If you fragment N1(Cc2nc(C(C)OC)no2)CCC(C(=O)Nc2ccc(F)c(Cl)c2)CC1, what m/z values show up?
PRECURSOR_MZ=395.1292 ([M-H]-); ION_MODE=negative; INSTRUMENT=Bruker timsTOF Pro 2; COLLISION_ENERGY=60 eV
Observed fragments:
big peaks [over 30%]	144.002 172.075
mid-size peaks [5 to 30%]	117.045 144.047 145.064 169.981 182.987 211.088 253.100 267.070
small peaks [up to 5%]	67.031 106.066 116.013 136.018 143.036 145.075 171.068 184.078 231.099
CCS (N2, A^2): 200.0
